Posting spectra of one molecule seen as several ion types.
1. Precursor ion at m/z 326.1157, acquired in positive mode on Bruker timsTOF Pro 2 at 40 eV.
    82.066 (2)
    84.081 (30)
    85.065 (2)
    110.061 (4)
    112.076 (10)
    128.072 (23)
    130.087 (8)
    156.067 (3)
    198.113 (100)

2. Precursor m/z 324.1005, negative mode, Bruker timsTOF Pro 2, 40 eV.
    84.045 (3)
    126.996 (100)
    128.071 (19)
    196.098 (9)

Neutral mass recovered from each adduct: 325.1084 from 326.1157 as [M+H]+; 325.1078 from 324.1005 as [M-H]-.
Formula: C16H20ClNO4
Fragments: from the [M+H]+ precursor, 198.113 C10H16NO3+, 130.087 C6H12NO2+, 128.072 C6H10NO2+, 112.076 C6H10NO+, 84.081 C5H10N+
Name: 1-[4-(2-chlorophenoxy)butanoyl]-3-methylpyrrolidine-3-carboxylic acid
Smiles: CC1(C(=O)O)CCN(C(=O)CCCOc2ccccc2Cl)C1
